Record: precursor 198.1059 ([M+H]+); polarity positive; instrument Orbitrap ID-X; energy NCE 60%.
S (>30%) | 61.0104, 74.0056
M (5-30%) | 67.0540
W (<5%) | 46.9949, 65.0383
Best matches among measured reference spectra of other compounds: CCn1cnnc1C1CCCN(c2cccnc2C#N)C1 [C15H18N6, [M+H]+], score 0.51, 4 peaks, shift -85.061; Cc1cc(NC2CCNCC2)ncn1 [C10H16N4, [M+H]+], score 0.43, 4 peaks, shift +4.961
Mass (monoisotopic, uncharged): 197.0987
What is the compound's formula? C9H15N3S
Elemental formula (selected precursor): C9H16N3S+
Assign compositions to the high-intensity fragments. 74.0056 C2H4NS+, 67.0540 C5H7+, 46.9949 CH3S+
Identify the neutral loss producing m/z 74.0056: C7H12N2
Which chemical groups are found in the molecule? tertiary amine, thioether, alkyne
Annotation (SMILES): C#CC(C)(C)N1CN=C(SC)NC1
